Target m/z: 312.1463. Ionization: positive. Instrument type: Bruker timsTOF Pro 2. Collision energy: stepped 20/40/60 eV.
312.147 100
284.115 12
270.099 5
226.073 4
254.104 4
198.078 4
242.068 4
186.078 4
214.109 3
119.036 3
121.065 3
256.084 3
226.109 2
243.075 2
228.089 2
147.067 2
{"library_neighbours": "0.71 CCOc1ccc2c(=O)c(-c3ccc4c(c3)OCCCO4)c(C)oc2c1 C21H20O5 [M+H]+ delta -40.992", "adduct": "[M+H]+", "neutral_mass": "311.1382", "formula": "C16H17N5O2", "smiles": "CCn1cnc2c(Nc3ccc4c(c3)OCCCO4)ncnc21"}
